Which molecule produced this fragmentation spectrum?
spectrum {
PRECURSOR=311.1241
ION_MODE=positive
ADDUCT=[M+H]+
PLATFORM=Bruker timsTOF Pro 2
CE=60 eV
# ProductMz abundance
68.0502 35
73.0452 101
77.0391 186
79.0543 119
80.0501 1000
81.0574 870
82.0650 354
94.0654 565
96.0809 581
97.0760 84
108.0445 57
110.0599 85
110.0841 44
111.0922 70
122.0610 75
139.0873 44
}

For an [M+H]+ ion, the uncharged species has mass 311.1241 - 1.0073 = 310.1168 Da.
46 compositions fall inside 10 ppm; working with C12H20F2N2O3S (+1.8 ppm; RDBE 3).
Candidate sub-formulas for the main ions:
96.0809 C6H10N+, loss of C6H11F2NO3S
94.0654 C6H8N+, loss of C6H13F2NO3S
82.0650 C5H8N+, loss of C7H13F2NO3S
81.0574 C5H7N+, loss of C7H14F2NO3S
73.0452 C4H6F+, loss of C8H15FN2O3S
Correct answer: Cc1noc(C)c1CC(C)NS(=O)(=O)CCC(C)(F)F with formula C12H20F2N2O3S
